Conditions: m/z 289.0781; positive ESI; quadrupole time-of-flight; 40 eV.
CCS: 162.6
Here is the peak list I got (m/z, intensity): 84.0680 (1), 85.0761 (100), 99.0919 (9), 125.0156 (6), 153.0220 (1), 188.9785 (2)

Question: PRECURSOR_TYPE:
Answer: [M+H]+
Question: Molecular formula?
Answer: C12H17ClN2O2S
Question: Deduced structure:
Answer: Cc1ccc(S(=O)(=O)N2CCNC(C)C2)c(Cl)c1
